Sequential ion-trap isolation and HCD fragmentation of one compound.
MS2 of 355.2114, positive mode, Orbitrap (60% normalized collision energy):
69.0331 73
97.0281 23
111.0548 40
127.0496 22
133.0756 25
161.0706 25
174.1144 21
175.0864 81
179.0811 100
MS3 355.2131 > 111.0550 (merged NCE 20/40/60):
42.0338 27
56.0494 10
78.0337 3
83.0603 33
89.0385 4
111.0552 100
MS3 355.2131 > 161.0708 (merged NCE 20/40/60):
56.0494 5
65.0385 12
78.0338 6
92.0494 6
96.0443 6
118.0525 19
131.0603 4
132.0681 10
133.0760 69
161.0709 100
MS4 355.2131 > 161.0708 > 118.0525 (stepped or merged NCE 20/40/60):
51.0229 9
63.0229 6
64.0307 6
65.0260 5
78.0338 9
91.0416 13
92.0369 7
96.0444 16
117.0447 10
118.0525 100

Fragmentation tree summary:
C20H27N4O2+ -(C15H20N2O)-> C5H7N2O+
C20H27N4O2+ -(C11H18N2O)-> C9H9N2O+ -(C2H3O)-> C7H6N2+
1. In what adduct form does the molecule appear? [M+H]+
2. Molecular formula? C20H26N4O2
3. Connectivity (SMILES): c1cccc(N2CCCN(C(=O)C3CCOC3c3nccn3C)CC2)c1
